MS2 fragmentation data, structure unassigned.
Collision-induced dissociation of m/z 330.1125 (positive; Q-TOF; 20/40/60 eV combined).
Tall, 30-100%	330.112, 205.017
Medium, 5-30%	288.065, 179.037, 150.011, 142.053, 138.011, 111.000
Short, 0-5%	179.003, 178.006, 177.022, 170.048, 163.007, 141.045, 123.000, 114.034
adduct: [M+H]+
formula: C16H16ClN5O
name: 1-(2-chlorophenyl)-N-(1-propyl-1H-pyrazol-4-yl)-1H-pyrazole-4-carboxamide
smiles: N(C(=O)c1cnn(-c2ccccc2Cl)c1)c1cnn(CCC)c1
